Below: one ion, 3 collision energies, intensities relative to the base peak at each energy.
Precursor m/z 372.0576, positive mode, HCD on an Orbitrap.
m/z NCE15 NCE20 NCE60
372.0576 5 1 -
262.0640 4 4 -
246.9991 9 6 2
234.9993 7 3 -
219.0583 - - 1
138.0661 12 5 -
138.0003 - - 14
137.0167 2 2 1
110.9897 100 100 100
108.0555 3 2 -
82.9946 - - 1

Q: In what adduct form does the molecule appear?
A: [M+H]+
Q: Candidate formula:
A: C16H13N5O2S2
Q: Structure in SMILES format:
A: Cn1nccc1C(=O)NCc1ccc(-c2nc(-c3cccs3)no2)s1
Q: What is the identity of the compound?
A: 1-METHYL-N-({5-[3-(THIOPHEN-2-YL)-1,2,4-OXADIAZOL-5-YL]THIOPHEN-2-YL}METHYL)-1H-PYRAZOLE-5-CARBOXAMIDE
